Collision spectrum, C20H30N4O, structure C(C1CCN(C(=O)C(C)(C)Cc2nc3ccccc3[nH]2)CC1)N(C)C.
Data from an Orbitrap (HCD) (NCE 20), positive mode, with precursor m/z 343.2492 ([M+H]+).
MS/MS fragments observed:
{"productMz": [98.096, 143.154, 201.102, 265.119, 343.250], "intensity": [56, 50, 100, 5, 8], "label": ["C6H12N+", "C8H19N2+", "C12H13N2O+", "", "C20H31N4O+"]}
